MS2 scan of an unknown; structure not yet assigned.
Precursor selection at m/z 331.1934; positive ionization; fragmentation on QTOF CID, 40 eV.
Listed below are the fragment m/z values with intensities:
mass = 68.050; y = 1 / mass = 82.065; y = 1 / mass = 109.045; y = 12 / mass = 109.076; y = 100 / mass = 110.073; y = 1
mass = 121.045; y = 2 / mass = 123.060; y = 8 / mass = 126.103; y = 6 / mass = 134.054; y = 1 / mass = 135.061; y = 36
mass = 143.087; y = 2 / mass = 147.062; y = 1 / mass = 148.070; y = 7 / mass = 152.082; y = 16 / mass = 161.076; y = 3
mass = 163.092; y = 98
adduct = [M+H]+
neutral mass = 330.1856
precursor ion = C18H24FN4O+
fragments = 163.092 C11H12F+; 135.061 C9H8F+; 109.076 C6H9N2+
diagnostic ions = 109.045 = fluorobenzyl
formula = C18H23FN4O
rdbe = 9
groups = urea; benzene ring; pyrazole; aryl fluoride
smiles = CC1CCc2c(F)cccc2C1NC(=O)NCCc1cnn(C)c1
name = 1-(5-fluoro-2-methyl-1,2,3,4-tetrahydronaphthalen-1-yl)-3-[2-(1-methyl-1H-pyrazol-4-yl)ethyl]urea
